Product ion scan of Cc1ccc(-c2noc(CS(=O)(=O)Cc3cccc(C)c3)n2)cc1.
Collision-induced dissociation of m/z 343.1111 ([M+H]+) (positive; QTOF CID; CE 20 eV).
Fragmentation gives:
  105.071|100
  119.086|18
  121.066|4
  133.077|52
  146.061|4
  147.081|3
  162.092|4
  279.149|3
